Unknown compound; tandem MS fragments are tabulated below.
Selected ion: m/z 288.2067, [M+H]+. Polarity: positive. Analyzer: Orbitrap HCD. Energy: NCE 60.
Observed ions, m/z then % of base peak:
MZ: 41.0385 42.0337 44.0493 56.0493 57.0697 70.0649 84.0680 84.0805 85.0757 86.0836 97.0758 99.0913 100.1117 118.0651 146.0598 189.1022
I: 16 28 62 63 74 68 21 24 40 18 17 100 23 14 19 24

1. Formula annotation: C17H25N3O
2. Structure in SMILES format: C1CN(CCOc2cccc(C#N)c2)CCN1CC(C)C
